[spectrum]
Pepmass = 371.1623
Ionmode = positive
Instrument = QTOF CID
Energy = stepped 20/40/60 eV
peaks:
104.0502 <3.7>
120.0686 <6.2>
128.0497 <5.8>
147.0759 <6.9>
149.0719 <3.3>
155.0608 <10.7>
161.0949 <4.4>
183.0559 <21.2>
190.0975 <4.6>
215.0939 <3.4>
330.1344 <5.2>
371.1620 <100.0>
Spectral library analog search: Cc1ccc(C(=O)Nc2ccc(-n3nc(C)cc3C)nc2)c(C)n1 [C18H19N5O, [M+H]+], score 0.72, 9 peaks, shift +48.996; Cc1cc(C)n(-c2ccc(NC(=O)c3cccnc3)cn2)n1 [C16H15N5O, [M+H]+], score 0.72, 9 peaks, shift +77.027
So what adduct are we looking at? [M+H]+
Candidate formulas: C21H18N6O (+2.2 ppm), C21H26N2S2 (+3.5 ppm), C12H21F3N6O4 (-7.1 ppm); 84 CHNOPSFCl formulas within 10 ppm
Which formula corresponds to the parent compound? C21H18N6O
Enter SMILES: Cc1cc(C)n(-c2ccc(NC(=O)c3cnc(-c4ccccc4)nc3)cn2)n1
Assigned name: N-[6-(3,5-dimethyl-1H-pyrazol-1-yl)pyridin-3-yl]-2-phenylpyrimidine-5-carboxamide
